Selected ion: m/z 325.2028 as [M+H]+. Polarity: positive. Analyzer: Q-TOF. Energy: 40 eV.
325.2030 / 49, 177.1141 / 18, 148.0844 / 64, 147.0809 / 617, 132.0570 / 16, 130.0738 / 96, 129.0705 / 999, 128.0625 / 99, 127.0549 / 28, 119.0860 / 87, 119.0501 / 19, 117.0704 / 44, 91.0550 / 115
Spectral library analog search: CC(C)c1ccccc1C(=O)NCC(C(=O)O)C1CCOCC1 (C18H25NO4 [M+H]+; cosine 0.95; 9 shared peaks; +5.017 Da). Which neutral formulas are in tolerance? C19H24N4O (+1.6 ppm), C14H30FN2O3P (-7.0 ppm), C15H30ClFN2O2 (-7.6 ppm); 25 CHNOPSFCl formulas within 10 ppm. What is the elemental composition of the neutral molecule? C19H24N4O. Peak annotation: 147.0809 C10H11O+; 129.0705 C10H9+; 128.0625 C10H8+; 119.0860 C9H11+; 117.0704 C9H9+; 91.0550 C7H7+. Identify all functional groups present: amide; benzene ring. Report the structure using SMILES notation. CCCc1ccccc1C(=O)N1CCn2c(CC3CC3)nnc2C1. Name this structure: 3-(cyclopropylmethyl)-7-(2-propylbenzoyl)-5H,6H,7H,8H-[1,2,4]triazolo[4,3-a]pyrazine.
